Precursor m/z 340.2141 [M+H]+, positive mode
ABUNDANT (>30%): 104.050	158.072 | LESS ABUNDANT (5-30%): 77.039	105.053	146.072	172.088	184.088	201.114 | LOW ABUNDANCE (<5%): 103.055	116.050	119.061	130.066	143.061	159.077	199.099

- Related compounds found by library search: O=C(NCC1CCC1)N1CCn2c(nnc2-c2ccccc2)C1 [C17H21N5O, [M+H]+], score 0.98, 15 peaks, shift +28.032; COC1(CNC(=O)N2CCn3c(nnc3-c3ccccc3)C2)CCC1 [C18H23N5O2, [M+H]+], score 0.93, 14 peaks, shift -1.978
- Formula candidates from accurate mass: C16H26FN5O2 (-0.7 ppm), C19H25N5O (+2.7 ppm), C15H33NO5S (-3.3 ppm), C16H35ClNO2P (-7.6 ppm), C17H35Cl2NO (-8.1 ppm); 21 CHNOPSFCl formulas within 10 ppm
- Empirical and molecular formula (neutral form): C19H25N5O
- Are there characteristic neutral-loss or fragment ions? 77.039 = phenyl
- Groups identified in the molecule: urea, benzene ring
- Enter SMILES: CC1(CNC(=O)N2CCn3c(nnc3-c3ccccc3)C2)CCCC1
- Instrument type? Bruker timsTOF Pro 2
- Energy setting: 60 eV
- Collision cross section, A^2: 188.3
